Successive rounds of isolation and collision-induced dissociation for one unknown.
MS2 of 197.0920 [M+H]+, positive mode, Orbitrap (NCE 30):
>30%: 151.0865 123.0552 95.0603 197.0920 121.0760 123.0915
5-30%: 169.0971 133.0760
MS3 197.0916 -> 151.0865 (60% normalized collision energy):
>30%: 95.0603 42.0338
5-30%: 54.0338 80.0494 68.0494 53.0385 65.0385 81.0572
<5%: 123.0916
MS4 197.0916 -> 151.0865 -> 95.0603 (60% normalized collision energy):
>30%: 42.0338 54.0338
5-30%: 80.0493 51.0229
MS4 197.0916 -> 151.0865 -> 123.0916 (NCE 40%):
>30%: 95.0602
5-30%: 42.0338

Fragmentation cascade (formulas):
C9H13N2O3+ -(CH2O2)-> C8H11N2O+ -(C3H4O)-> C5H7N2+
C9H13N2O3+ -(CH2O2)-> C8H11N2O+ -(CO)-> C7H11N2+
Q: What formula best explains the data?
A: C9H12N2O3
Q: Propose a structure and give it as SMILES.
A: Cn1cc(C2CCOC2C(=O)O)cn1
